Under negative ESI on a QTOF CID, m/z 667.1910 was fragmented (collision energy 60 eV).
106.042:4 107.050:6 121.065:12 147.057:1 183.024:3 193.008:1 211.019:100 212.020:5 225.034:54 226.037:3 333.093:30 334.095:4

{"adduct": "[2M-H]-", "neutral_mass": "334.0987", "formula": "C16H18N2O4S", "smiles": "COc1cccc(CC(=O)NCc2cccc(S(N)(=O)=O)c2)c1"}
